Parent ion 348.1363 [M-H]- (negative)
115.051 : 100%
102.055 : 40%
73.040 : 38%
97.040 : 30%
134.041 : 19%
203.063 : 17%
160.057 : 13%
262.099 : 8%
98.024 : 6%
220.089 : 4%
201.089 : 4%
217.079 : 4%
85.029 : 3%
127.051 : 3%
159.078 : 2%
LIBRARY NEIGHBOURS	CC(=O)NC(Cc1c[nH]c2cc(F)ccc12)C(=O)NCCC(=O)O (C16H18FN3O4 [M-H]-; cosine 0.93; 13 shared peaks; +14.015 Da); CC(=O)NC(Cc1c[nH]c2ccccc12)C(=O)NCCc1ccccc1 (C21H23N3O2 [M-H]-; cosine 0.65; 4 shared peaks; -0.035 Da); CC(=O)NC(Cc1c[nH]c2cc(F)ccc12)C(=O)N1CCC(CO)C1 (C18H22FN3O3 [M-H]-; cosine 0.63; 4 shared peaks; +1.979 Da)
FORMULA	C17H20FN3O4
PRECURSOR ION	C17H19FN3O4-
SMILES	CC(=O)NC(Cc1c[nH]c2cc(F)ccc12)C(=O)NCC(C)C(=O)O
INSTRUMENT	Bruker timsTOF Pro 2
COLLISION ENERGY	40 eV
CCS	173.9
